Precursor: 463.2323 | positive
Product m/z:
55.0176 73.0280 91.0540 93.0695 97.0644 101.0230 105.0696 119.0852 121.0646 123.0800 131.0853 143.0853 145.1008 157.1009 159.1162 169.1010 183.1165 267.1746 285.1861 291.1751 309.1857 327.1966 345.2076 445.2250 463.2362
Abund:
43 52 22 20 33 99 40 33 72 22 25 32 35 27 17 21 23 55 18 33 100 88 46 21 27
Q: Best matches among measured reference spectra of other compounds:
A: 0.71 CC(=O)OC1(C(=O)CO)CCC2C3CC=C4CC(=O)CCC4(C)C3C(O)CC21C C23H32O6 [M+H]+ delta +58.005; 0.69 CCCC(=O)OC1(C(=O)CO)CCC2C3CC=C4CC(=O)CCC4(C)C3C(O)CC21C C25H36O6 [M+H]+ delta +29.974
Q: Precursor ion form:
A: [M+H]+
Q: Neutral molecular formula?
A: C25H34O8
Q: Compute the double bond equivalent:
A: 9
Q: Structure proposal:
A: C1CC2=CC(=O)CCC2(C)C2C(O)CC3(C)C(CCC3(O)C(=O)COC(=O)CCC(=O)O)C12
Q: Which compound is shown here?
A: hydrocortisone hemisuccinate
Q: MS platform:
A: Orbitrap ID-X, MSn scans merged into one pseudo-MS2
Q: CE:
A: merged NCE 15/20/40/60
